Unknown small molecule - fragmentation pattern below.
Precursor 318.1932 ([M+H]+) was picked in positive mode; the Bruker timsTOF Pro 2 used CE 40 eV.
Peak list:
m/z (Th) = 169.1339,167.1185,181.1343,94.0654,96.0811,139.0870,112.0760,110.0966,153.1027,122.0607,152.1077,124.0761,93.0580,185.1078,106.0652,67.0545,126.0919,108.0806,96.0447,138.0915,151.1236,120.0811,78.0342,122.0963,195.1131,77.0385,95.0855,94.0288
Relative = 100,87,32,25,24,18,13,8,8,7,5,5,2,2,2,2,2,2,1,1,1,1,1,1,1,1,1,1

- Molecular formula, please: C16H23N5O2
- SMILES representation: CN1CCC2(CCN(C(=O)Cn3cc(C4CC4)nn3)CC2)C1=O
